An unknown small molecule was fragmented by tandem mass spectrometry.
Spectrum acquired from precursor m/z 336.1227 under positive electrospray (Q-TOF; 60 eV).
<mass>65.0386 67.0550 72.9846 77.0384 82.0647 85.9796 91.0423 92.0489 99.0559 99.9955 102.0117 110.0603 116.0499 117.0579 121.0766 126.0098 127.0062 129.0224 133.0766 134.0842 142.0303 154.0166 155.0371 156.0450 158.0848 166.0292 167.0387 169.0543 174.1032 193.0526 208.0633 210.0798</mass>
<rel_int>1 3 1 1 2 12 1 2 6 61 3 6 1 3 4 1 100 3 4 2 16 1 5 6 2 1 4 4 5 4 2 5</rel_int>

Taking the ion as [M+H]+, the neutral mass is 336.1227 - 1.0073 = 335.1154 Da.
formula_candidates=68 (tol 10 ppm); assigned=C15H18ClN5O2; error=+1.6 ppm; rdbe=9
The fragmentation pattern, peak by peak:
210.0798 C10H13ClN3+, loss of C5H6N2O2
174.1032 C10H12N3+, loss of C5H7ClN2O2
133.0766 C8H9N2+, loss of C7H10ClN3O2
127.0062 C5H4ClN2+, loss of C10H15N3O2
121.0766 C7H9N2+, loss of C8H10ClN3O2
110.0603 C6H8NO+, loss of C9H11ClN4O
99.0559 C4H7N2O+, loss of C11H12ClN3O
The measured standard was 5-chloro-2-methyl-N-[(1S,2R)-2-[(1-methyl-1H-pyrazol-4-yl)oxy]cyclopentyl]pyrimidine-4-carboxamide (C15H18ClN5O2), SMILES Cc1ncc(Cl)c(C(=O)NC2CCCC2Oc2cnn(C)c2)n1.
